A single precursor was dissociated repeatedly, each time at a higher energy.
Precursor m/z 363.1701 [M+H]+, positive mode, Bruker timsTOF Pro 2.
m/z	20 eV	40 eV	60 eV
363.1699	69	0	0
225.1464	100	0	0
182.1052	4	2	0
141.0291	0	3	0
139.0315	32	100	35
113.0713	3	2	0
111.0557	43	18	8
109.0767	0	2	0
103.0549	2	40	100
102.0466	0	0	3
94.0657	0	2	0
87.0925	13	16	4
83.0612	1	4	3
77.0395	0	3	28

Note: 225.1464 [C9H17N6O+] is the top peak at low CE, replaced by 103.0549 [C8H7+] once the energy is high.
Question: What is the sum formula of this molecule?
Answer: C17H23ClN6O
Question: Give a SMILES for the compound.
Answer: CC(c1ccccc1Cl)N1CCN(C(=O)c2cn(CCN)nn2)CC1
